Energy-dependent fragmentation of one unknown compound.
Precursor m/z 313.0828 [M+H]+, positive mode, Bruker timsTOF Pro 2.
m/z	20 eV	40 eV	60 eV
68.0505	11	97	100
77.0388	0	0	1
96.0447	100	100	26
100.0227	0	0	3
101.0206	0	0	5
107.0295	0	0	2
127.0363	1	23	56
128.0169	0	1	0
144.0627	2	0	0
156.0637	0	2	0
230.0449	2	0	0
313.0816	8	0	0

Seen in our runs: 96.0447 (C5H6NO+) tops the low-energy scan, 68.0505 (C4H6N+) tops the high-energy scan.
- Fragment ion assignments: 127.0363 C7H5F2+, 96.0447 C5H6NO+, 68.0505 C4H6N+
- Deduce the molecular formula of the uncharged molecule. C14H14F2N2O2S
- Top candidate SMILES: Cc1nocc1CSCC(=O)NCc1cc(F)cc(F)c1
